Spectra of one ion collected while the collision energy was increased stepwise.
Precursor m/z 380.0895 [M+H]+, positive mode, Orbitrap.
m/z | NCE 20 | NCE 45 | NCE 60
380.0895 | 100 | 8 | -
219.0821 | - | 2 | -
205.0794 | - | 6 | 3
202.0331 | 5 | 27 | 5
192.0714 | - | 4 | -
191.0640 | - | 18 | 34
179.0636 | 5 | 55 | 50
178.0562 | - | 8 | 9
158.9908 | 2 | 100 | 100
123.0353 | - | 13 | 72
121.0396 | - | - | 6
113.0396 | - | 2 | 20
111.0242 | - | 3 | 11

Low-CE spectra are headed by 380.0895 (C17H19FN3O2S2+); high-CE spectra are headed by 158.9908 (C6H4FO2S+).
What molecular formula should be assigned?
C17H18FN3O2S2
SMILES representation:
Cc1nn(CCNS(=O)(=O)c2ccccc2F)c(C)c1-c1cccs1
